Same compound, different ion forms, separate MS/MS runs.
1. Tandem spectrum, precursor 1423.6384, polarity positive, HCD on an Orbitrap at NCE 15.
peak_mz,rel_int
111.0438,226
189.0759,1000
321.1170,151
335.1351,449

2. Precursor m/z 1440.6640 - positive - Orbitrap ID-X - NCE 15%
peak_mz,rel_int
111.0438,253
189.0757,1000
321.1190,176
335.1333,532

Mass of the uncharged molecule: 1422.6311 from 1423.6384 as [M+H]+, 1422.6302 from 1440.6640 as [M+NH4]+.
Question: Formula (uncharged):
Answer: C66H102O33
Question: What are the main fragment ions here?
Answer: from the [M+NH4]+ precursor, 189.0757 C8H13O5+
Question: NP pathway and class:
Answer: Terpenoids > Triterpenoids > Oleanane triterpenoids
Question: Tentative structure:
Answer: CC(=O)OC1C(C)OC(OC(=O)C23CCC(C)(C)CC2C2=CCC4C5(C)CCC(OC6OC(C(=O)O)C(O)C(O)C6OC6OC(CO)C(O)C(O)C6O)C(C)(C=O)C5CCC4(C)C2(C)CC3O)C(OC2OC(C)C(OC3OCC(O)C(O)C3O)C(O)C2O)C1OC1OC(CO)C(O)C1O
Question: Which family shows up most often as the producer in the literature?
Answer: Caryophyllaceae
